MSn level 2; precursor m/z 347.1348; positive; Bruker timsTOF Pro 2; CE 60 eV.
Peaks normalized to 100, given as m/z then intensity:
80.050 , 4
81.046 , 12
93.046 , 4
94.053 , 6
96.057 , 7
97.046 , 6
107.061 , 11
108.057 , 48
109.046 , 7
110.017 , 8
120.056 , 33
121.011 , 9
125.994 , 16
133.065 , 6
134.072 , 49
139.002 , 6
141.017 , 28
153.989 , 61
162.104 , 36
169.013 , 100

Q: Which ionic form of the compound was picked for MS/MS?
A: [M+H]+
Q: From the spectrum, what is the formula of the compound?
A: C17H19FN4OS
Q: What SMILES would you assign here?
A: CSc1cccc(F)c1C(=O)NC1CCCN(c2cccnn2)C1
Q: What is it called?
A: 2-fluoro-6-(methylsulfanyl)-N-[1-(pyridazin-3-yl)piperidin-3-yl]benzamide
